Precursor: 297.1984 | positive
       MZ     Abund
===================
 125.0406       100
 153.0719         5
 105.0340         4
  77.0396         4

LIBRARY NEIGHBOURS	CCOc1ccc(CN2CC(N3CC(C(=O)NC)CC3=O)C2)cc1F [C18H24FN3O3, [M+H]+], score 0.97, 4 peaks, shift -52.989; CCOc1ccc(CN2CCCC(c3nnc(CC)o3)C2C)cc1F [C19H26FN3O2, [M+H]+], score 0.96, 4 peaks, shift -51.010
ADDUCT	[M+H]+
FORMULA	C16H25FN2O2
SMILES	CCOc1ccc(CNC(CC(C)C)C(=O)NC)cc1F
INSTRUMENT	Bruker timsTOF Pro 2
COLLISION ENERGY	40 eV
CCS	176.2
